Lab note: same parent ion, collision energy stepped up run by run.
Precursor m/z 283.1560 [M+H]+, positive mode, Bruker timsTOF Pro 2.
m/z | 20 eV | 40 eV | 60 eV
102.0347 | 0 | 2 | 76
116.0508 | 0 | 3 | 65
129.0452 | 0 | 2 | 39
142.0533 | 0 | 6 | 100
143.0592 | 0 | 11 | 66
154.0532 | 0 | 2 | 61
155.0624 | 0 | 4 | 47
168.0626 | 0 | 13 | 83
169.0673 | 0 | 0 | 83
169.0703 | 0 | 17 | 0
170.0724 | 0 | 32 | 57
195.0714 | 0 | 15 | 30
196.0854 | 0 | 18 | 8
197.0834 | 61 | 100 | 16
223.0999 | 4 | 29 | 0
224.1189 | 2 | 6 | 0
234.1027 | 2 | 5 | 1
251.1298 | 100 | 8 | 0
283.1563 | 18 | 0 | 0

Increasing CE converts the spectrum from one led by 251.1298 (C15H15N4+) to one led by 142.0533 (C9H6N2+).
fragments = 251.1298 C15H15N4+, 223.0999 C13H11N4+, 197.0834 C11H9N4+, 170.0724 C10H8N3+, 169.0673 C12H9O+, 155.0624 C10H7N2+, 154.0532 C10H6N2+, 143.0592 C9H7N2+
formula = C16H18N4O
smiles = COC1CCN(c2cccc(-n3cccn3)c2C#N)CC1
